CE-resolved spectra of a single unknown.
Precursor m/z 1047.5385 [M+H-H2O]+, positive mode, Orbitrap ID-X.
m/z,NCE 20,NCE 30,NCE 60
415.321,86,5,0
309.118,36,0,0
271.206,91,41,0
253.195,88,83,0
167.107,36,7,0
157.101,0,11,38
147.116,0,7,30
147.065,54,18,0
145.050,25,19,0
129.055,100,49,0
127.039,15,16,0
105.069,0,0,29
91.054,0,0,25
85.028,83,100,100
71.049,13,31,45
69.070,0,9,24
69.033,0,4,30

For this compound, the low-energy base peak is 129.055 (C6H9O3+) and the high-energy base peak is 85.028 (C4H5O2+).
Q: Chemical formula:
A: C51H84O23
Q: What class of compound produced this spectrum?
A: Steroids and steroid derivatives / Steroidal glycosides
Q: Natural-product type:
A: Terpenoids > Steroids > Furostane steroids
Q: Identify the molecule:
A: Protodeltonin
Q: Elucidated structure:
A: CC(CCC1(O)OC2CC3C4CC=C5CC(OC6OC(CO)C(OC7OC(CO)C(O)C(O)C7O)C(O)C6OC6OC(C)C(O)C(O)C6O)CCC5(C)C4CCC3(C)C2C1C)COC1OC(CO)C(O)C(O)C1O
Q: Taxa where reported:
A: Balanites aegyptiaca, Trigonella foenum-graecum and others
